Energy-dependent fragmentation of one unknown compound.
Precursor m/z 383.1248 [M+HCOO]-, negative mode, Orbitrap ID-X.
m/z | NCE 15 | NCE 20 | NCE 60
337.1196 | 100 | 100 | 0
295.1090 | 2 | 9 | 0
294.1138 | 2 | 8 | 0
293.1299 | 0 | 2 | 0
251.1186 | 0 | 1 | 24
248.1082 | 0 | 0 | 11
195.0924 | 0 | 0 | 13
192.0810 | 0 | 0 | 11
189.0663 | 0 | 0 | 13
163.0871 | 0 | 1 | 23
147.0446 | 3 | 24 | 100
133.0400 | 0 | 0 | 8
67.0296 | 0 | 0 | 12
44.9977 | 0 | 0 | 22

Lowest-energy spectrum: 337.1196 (C19H17N2O4-) on top. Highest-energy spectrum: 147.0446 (C9H7O2-) on top.
Base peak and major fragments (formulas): 337.1196 C19H17N2O4-; 251.1186 C16H15N2O-; 192.0810 C14H10N-; 189.0663 C10H9N2O2-; 163.0871 C9H11N2O-; 147.0446 C9H7O2-; 44.9977 CHO2-. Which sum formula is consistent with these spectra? C19H18N2O4. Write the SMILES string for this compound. c1(NC(=O)CC)ccc(NC(=O)CC2OC(=O)c3ccccc32)cc1.
